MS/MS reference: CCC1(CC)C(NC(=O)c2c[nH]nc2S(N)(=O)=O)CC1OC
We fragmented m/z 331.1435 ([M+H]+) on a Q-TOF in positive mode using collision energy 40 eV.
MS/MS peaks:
**high (> 30 %)** 109.1015 126.1281 173.9971
**mid (5–30 %)** 67.0547 81.0703 84.0816 99.0810 155.9866
